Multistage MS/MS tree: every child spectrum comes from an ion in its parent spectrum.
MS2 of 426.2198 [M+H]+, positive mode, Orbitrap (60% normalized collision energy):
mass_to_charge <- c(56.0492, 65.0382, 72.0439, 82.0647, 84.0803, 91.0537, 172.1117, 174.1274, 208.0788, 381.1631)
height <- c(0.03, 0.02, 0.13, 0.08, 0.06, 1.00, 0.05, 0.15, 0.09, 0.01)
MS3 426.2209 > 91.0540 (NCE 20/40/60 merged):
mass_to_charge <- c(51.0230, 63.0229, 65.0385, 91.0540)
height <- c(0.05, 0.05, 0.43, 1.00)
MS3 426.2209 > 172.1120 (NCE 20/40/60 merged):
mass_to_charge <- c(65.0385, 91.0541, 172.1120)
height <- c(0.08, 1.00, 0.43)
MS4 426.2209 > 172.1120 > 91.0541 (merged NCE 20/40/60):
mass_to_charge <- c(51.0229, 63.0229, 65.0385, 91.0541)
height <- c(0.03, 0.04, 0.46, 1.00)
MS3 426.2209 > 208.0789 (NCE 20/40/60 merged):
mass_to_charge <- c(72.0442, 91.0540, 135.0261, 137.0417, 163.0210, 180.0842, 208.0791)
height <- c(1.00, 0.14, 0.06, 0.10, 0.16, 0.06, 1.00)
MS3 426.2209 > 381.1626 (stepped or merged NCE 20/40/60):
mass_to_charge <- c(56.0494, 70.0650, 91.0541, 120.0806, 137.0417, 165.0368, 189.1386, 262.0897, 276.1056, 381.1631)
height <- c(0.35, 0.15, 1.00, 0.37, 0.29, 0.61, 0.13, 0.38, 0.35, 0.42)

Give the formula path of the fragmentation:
C24H32N3O2S+ -(C17H25N3O2S)-> C7H7+
C24H32N3O2S+ -(C12H18N2O2S)-> C12H14N+ -(C5H7N)-> C7H7+
C24H32N3O2S+ -(C13H18N2O)-> C11H14NOS+
C24H32N3O2S+ -(C2H7N)-> C22H25N2O2S+
- What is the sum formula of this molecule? C24H31N3O2S
- Proposed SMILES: c1(CN2CCC(NC(=O)C3CCc4sc(C(=O)N(C)C)cc4C3)CC2)ccccc1
- What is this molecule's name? N5-(1-BENZYLPIPERIDIN-4-YL)-N2,N2-DIMETHYL-4,5,6,7-TETRAHYDRO-1-BENZOTHIOPHENE-2,5-DICARBOXAMIDE
